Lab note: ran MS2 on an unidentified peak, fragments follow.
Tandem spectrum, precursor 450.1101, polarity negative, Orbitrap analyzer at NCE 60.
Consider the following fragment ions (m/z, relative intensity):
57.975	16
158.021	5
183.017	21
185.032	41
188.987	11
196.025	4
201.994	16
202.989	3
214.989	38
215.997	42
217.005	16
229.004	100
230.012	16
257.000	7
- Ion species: [M-H]-
- Neutral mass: 451.1177
- Which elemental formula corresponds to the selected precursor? C21H19F3N3O3S-
- What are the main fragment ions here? 229.004 C9H4F3N2S-; 214.989 C8H2F3N2S-; 201.994 C8H3F3NS-; 185.032 C8H4F3N2-; 57.975 CNS-
- Assign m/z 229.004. C9H4F3N2S-
- Determine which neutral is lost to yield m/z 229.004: C12H15NO3
- what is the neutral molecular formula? C21H20F3N3O3S
- RDBE: 12
- What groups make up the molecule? amide; methoxy; nitrile; thioether; benzene ring; pyridine; trifluoromethyl
- Molecular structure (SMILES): COc1cc2c(cc1OC)CN(C(=O)CSc1nc(C)cc(C(F)(F)F)c1C#N)CC2
